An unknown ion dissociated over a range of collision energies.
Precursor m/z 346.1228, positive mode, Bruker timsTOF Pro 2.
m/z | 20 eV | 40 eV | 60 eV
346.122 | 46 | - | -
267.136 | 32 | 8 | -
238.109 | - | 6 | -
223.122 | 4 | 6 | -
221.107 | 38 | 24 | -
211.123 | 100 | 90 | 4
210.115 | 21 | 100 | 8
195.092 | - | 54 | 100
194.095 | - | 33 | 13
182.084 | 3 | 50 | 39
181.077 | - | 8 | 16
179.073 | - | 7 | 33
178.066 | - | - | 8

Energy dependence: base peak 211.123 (C14H15N2+) at low CE -> 195.092 (C13H11N2+) at high CE.
adduct: [M+H]+
fragments: 267.136 C16H17N3O+; 221.107 C15H13N2+; 211.123 C14H15N2+; 195.092 C13H11N2+; 181.077 C12H9N2+
formula: C17H19N3O3S
smiles: CCn1c2ccccc2c2cc(NC(=O)CNS(C)(=O)=O)ccc21
